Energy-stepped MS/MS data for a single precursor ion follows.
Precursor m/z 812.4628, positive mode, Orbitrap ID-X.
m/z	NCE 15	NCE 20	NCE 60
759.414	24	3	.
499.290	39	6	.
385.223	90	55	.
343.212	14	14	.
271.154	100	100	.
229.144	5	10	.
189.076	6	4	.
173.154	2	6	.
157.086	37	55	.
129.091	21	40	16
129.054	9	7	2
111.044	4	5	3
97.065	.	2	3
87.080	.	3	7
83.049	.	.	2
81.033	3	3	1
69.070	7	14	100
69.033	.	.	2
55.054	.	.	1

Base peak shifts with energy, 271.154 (C14H23O5+) first, then 69.070 (C5H9+) at the top of the ramp.
{"adduct": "[M+NH4]+", "fragments": "759.414 C38H63O15+, 499.290 C26H43O9+, 385.223 C20H33O7+, 343.212 C18H31O6+, 271.154 C14H23O5+, 229.144 C12H21O4+, 157.086 C8H13O3+, 129.091 C7H13O2+", "formula": "C38H66O17", "class": "Organic acids and derivatives > Carboxylic acids and derivatives > Hexacarboxylic acids and derivatives", "smiles": "CCC(C)C(OC(C)=O)C(=O)OC(C(=O)OC(C(=O)OC(C(=O)OC(C(=O)OCC(O)C(O)C(O)C(O)CO)C(C)CC)C(C)CC)C(C)CC)C(C)CC"}
